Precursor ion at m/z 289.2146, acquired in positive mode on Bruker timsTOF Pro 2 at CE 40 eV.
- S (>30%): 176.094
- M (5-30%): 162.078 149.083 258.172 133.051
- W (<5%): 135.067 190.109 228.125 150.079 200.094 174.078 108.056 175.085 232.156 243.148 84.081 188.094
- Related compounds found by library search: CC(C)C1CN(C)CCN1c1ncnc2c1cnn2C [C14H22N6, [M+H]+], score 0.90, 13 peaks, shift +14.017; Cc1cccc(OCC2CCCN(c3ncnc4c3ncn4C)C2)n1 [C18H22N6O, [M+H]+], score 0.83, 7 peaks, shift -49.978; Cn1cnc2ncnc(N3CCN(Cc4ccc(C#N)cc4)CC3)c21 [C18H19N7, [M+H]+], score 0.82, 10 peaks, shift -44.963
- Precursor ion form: [M+H]+
- Which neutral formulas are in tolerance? C14H29ClN4 (-2.6 ppm), C17H27F3 (+2.9 ppm), C15H24N6 (+3.7 ppm), C16H29FO3 (-9.5 ppm); 8 CHNOPSFCl formulas within 10 ppm
- What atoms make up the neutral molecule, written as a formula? C15H24N6
- Main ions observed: 258.172 C14H20N5+, 228.125 C12H14N5+, 190.109 C9H12N5+, 176.094 C8H10N5+, 162.078 C7H8N5+, 135.067 C6H7N4+, 133.051 C6H5N4+
- Neutral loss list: CH5N (methylamine) to 258.172
- Annotated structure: CN1CCN(c2ncnc3c2ncn3C)CC1C(C)(C)C
